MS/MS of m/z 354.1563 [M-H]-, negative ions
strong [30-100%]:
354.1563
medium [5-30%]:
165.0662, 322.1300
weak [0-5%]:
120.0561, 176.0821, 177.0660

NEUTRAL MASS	355.1644
FORMULA	C18H21N5O3
PRECURSOR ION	C18H20N5O3-
RDBE	11
SMILES	COC(=O)Nc1ccc(NC(=O)C2CCCN(c3cnccn3)C2)cc1
INSTRUMENT	Orbitrap ID-X
COLLISION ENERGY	NCE 20
